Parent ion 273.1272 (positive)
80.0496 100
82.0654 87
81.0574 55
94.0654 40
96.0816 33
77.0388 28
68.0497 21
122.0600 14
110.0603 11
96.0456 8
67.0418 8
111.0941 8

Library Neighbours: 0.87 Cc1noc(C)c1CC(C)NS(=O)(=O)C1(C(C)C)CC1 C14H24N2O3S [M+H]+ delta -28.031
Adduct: [M+H]+
Neutral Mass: 272.1195
Formula: C12H20N2O3S
Smiles: o1nc(C)c(CC(C)NS(=O)(=O)C2CCC2)c1C
Name: N-[1-(3,5-dimethyl-1,2-oxazol-4-yl)propan-2-yl]cyclobutanesulfonamide
Instrument: Bruker timsTOF Pro 2
Collision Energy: 60 eV
Ccs: 157.4
